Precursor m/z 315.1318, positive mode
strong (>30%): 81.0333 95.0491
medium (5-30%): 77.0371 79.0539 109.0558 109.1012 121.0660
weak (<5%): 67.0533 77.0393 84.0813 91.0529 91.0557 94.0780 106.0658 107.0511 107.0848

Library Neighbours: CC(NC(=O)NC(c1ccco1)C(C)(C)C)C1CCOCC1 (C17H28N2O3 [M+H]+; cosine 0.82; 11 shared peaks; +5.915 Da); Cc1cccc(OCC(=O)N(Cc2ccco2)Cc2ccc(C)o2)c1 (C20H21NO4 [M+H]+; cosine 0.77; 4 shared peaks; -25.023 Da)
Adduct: [M+Na]+
Candidate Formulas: C15H20N2O4 (+0.9 ppm), C12H21FN2O5 (-3.0 ppm), C16H16N6 (-3.6 ppm), C6H19F3N8S (+7.0 ppm); 23 CHNOPSFCl formulas within 10 ppm
Formula: C15H20N2O4
Fragments: 121.0660 C8H9O+, 109.1012 C8H13+, 107.0848 C8H11+, 106.0658 C7H8N+, 95.0491 C6H7O+, 94.0780 C7H10+, 84.0813 C5H10N+, 81.0333 C5H5O+
Rdbe: 7
Smiles: c1(COC)cc(C(=O)NC(c2ccco2)C(C)(C)C)no1
Name: N-[1-(furan-2-yl)-2,2-dimethylpropyl]-5-(methoxymethyl)-1,2-oxazole-3-carboxamide
Instrument: Bruker timsTOF Pro 2
Collision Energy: 60 eV
Ccs: 186.2
